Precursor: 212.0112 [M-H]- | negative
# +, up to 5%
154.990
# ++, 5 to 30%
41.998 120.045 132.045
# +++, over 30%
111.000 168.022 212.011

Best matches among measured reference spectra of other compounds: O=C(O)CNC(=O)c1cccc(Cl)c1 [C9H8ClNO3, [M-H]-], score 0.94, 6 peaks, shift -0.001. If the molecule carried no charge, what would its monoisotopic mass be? 213.0193. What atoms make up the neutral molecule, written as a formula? C9H8ClNO3. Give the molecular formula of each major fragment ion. 168.022 C8H7ClNO-; 111.000 C6H4Cl-; 41.998 CNO-. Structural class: Carboxylic acids and derivatives. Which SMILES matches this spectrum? O=C(O)CNC(=O)c1ccc(Cl)cc1. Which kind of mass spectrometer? Orbitrap ID-X, MSn scans merged into one pseudo-MS2. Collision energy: NCE 20/30/40/60 merged.
